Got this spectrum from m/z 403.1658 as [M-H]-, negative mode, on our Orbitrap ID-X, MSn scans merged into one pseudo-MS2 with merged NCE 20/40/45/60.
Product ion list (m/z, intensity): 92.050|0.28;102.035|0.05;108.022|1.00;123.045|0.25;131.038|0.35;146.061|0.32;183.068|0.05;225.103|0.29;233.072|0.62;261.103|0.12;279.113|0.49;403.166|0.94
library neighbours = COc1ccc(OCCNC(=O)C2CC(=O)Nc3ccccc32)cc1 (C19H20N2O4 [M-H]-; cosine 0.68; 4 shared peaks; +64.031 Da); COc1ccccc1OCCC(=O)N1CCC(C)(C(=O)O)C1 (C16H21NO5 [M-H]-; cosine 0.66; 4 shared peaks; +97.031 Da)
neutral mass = 404.1736
formula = C24H24N2O4
precursor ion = C24H23N2O4-
rdbe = 14
smiles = C(=O)(Nc1ccccc1C(=O)NCc1ccccc1)C(C)Oc1ccc(OC)cc1
